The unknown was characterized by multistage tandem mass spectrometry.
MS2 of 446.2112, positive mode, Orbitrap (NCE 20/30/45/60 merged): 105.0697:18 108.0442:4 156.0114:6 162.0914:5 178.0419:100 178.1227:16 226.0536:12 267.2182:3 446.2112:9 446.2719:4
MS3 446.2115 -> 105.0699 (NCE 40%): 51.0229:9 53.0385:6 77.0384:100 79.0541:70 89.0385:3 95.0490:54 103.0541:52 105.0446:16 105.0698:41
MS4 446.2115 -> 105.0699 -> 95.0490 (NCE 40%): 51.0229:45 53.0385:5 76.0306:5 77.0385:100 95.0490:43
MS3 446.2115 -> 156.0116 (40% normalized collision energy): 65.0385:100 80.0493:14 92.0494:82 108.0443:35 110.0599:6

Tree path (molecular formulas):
C23H32N3O4S+ -(C15H23N3O4S)-> C8H9+
C23H32N3O4S+ -(C17H26N2O2)-> C6H6NO2S+
What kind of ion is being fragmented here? [M+H]+. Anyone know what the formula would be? C23H31N3O4S. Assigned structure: C(CCNS(=O)(=O)c1ccc(NC(=O)C(C)C)cc1)N1CCOC(c2ccccc2)C1.
